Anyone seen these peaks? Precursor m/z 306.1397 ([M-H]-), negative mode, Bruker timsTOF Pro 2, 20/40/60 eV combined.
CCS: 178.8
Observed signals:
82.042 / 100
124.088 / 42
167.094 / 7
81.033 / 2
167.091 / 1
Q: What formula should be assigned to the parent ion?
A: C14H20N5OS-
Q: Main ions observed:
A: 167.094 C7H11N4O-; 124.088 C6H10N3-; 82.042 C3H4N3-
Q: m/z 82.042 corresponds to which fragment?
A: C3H4N3-
Q: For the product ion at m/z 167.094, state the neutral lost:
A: C7H9NS
Q: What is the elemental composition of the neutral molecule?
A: C14H21N5OS
Q: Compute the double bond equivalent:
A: 7
Q: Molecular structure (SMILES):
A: CCCn1nccc1NC(=O)NCC(C)c1ncc(C)s1
